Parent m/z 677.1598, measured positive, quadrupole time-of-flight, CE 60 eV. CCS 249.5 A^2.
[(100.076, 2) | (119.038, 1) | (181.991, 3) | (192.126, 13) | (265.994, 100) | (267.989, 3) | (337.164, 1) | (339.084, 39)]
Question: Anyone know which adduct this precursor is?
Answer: [2M+H]+
Question: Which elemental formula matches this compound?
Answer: C15H18N2O3S2
Question: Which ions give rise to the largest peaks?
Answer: 265.994 C11H8NO3S2+, 192.126 C11H16N2O+, 181.991 C7H4NO3S+
Question: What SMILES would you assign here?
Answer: CCN(CC)C(=O)c1ccc(NS(=O)(=O)c2cccs2)cc1
